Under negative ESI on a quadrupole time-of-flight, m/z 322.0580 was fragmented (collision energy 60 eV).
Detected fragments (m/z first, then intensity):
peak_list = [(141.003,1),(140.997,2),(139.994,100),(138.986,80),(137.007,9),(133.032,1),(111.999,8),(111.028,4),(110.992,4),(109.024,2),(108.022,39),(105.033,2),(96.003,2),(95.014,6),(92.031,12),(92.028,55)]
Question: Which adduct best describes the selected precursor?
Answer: [M-H]-
Question: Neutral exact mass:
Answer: 323.0650
Question: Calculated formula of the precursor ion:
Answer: C15H16NO3S2-
Question: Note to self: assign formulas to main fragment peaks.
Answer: 139.994 C6H4O2S-; 138.986 C6H3O2S-; 137.007 C7H5OS-; 111.999 C5H4OS-; 92.028 C6H4O-
Question: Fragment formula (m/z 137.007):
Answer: C7H5OS-
Question: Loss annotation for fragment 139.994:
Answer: C9H12NOS
Question: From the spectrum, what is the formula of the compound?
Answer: C15H17NO3S2
Question: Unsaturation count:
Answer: 8
Question: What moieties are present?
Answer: amide; phenol; benzene ring; thiophene
Question: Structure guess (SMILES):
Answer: CCc1ccc(CNC(=O)CS(=O)c2ccc(O)cc2)s1
